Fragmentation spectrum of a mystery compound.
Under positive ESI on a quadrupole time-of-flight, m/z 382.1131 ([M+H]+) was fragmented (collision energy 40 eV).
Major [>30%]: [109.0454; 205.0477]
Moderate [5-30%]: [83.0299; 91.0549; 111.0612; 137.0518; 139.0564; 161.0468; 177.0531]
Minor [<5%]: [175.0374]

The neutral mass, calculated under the [M+H]+ assumption, is 382.1131 - 1.0073 = 381.1058 Da.
Elemental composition C16H14F3N5O3 (+2.5 ppm, RDBE 11), picked from 134 formulas within 10 ppm.
With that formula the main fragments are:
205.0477 C9H8F3O2+, loss of C7H7N5O
177.0531 C8H8F3O+, loss of C8H7N5O2
Here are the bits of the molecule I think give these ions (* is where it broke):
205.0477 *Cc1c(OC)cccc1OC(F)(F)F
177.0531 *Cc1c(*)cccc1OC(F)(F)F
The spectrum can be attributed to N-{[2-methoxy-6-(trifluoromethoxy)phenyl]methyl}-3-methyl-3H-[1,2,3]triazolo[4,5-b]pyridine-7-carboxamide, C16H14F3N5O3, COc1cccc(OC(F)(F)F)c1CNC(=O)c1ccnc2c1nnn2C.
